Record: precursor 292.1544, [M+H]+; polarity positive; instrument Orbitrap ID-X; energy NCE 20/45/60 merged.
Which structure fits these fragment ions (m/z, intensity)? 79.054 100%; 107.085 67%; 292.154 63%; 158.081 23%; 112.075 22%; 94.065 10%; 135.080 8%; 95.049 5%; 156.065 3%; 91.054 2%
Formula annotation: C16H21NO4. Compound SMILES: O=C(O)C1CC2OCCC2N1C(=O)C1CC2C=CC1CC2.
